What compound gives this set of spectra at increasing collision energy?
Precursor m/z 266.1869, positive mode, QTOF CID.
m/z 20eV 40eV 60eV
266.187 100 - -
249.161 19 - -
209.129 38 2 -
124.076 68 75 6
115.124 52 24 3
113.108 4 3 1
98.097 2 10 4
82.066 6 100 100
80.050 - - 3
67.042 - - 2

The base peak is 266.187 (C14H24N3O2+) when the collision energy is low and 82.066 (C5H8N+) when it is high.
ADDUCT: [M+H]+
FORMULA: C14H23N3O2
SMILES: Cc1noc(C)c1C(C)C(=O)N1CC(C)NC(C)C1
